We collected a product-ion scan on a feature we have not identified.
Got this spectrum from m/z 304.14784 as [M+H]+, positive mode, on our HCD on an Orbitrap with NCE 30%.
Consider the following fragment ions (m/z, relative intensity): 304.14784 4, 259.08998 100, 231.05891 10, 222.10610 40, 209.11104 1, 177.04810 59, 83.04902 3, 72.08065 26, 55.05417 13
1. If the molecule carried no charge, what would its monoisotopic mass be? 303.1405
2. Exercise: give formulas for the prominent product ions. 259.08998 C14H15N2OS+, 222.10610 C11H16N3S+, 177.04810 C9H9N2S+
3. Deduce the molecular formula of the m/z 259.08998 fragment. C14H15N2OS+
4. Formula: C16H21N3OS
5. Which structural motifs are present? amide, tertiary amine, benzene ring, thiazole
6. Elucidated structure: CN(C)CCN(C(=O)C1CCC1)c1nc2ccccc2s1
